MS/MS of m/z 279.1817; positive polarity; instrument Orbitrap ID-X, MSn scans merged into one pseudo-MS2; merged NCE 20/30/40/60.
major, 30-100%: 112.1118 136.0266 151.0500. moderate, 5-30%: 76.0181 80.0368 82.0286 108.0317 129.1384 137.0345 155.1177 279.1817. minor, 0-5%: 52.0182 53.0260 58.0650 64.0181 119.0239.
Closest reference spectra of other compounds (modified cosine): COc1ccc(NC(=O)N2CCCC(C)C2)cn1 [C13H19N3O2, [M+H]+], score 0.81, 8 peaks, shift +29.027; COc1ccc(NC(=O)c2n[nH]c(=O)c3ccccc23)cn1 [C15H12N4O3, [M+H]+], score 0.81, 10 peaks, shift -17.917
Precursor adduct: [M+H]+
Calculate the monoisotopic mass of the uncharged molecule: 278.1743
What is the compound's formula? C14H22N4O2
Compound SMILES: COc1ccc(NC(=O)NCC2CCN(C)CC2)cn1
